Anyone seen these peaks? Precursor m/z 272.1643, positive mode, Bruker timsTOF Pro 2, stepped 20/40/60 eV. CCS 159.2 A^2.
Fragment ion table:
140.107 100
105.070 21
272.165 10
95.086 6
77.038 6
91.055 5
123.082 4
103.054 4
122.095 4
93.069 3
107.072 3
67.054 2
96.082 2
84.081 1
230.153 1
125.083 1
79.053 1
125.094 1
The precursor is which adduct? [M+H-NH3]+. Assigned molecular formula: C17H24N2O2. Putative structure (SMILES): CC1(C)C(NC(=O)CC(N)c2ccccc2)C2CCOC21. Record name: 3-amino-N-{7,7-dimethyl-2-oxabicyclo[3.2.0]heptan-6-yl}-3-phenylpropanamide.
